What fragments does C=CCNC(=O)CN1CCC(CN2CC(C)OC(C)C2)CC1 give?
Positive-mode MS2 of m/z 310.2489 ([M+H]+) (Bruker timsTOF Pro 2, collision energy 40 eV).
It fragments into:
# m/e	Int. %	assignment
195.150	100	C11H19N2O+
138.092	3	C8H12NO+
127.087	3	C6H11N2O+
112.113	5	C7H14N+
110.097	22	C7H12N+
98.097	4	C6H12N+
82.066	2	C5H8N+
70.066	5	C4H8N+
CCS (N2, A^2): 174.4
